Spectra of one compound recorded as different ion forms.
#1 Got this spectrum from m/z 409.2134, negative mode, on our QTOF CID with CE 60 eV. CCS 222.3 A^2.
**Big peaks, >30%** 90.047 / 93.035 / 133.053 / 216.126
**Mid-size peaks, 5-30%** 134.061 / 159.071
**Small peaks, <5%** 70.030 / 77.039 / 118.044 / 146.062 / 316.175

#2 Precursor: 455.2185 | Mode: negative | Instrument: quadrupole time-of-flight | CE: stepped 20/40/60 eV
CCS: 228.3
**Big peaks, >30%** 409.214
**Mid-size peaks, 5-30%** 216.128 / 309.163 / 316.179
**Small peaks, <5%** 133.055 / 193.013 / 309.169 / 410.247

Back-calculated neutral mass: 410.2207 from 409.2134 as [M-H]-; 410.2203 from 455.2185 as [M+HCOO]-.
Formula: C24H30N2O4
Fragments: from the [M-H]- precursor, 159.071 C10H9NO-, 134.061 C8H8NO-, 133.053 C8H7NO-, 93.035 C6H5O-, 90.047 C7H6-
Smiles: CC(C)(C)OC(=O)N1CCC(NC(=O)c2ccc(COc3ccccc3)cc2)CC1
